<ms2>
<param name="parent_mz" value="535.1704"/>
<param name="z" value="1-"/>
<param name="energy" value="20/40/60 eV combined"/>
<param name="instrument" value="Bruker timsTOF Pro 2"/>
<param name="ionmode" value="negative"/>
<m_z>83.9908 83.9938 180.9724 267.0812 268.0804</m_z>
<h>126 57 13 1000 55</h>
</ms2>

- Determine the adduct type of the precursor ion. [2M-H]-
- Neutral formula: C12H16N2O3S
- Which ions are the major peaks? 267.0812 C12H15N2O3S-, 83.9908 C3H2NS-
- Can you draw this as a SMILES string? CCC(C)(NC(=O)C1CC1C(=O)O)c1nccs1
